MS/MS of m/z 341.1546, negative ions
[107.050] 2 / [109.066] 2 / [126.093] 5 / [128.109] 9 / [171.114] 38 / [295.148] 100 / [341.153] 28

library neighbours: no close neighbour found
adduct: [M+HCOO]-
formula: C15H24N2O2S
neutral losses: CH2O2 (formic acid from the adduct) to 295.148
smiles: CC(CNC(=O)NC1CCCCC1CO)c1ccsc1
instrument: Bruker timsTOF Pro 2
collision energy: stepped 20/40/60 eV
ccs: 185.5
